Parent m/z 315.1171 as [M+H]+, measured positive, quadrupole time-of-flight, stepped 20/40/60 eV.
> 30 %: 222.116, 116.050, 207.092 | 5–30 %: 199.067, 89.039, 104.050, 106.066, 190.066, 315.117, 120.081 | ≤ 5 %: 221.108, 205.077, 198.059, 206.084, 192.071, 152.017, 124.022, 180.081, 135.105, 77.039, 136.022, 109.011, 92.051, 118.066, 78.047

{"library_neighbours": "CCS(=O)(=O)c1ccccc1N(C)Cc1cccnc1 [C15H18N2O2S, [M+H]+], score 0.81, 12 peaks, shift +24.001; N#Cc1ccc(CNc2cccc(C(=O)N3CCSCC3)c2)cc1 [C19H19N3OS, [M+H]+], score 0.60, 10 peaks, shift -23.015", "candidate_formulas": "C10H18N8S2 (+0.8 ppm), C15H23O3PS (-2.3 ppm), C17H18N2O2S (+2.9 ppm), C10H15FN8OS (+7.9 ppm); 52 CHNOPSFCl formulas within 10 ppm", "formula": "C17H18N2O2S", "precursor_ion": "C17H19N2O2S+", "fragments": "222.116 C15H14N2+; 207.092 C14H11N2+; 199.067 C9H13NO2S+; 116.050 C8H6N+; 89.039 C7H5+", "smiles": "CCS(=O)(=O)c1ccccc1N(C)Cc1ccc(C#N)cc1", "name": "4-({[2-(ethanesulfonyl)phenyl](methyl)amino}methyl)benzonitrile"}
